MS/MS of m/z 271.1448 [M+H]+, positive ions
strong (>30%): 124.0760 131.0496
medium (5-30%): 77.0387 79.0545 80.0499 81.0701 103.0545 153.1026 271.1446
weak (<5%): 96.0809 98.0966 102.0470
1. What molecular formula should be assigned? C16H18N2O2
2. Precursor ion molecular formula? C16H19N2O2+
3. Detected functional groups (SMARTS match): urea; benzene ring; piperidine; pyrrolidine; furan
4. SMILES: O=C(NCc1coc2ccccc12)N1CC2CCC1C2
5. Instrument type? Bruker timsTOF Pro 2
6. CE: 20/40/60 eV combined
7. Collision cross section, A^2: 162.9
